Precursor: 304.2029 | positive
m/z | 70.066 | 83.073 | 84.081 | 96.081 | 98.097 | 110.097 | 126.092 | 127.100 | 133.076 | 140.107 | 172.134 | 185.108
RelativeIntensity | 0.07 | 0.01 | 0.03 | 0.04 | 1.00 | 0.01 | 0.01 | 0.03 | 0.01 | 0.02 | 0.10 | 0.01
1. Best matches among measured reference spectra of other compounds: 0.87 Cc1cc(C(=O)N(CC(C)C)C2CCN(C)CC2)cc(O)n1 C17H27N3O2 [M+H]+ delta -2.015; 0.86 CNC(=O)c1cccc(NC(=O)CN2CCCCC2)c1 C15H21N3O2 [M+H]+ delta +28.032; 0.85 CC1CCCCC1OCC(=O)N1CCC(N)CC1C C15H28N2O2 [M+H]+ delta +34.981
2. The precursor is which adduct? [M+H]+
3. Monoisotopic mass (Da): 303.1947
4. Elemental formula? C17H25N3O2
5. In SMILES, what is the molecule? COCC(O)CN1CCC(n2c(C)nc3ccccc32)CC1
6. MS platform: Bruker timsTOF Pro 2
7. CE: 40 eV
8. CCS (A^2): 179.5
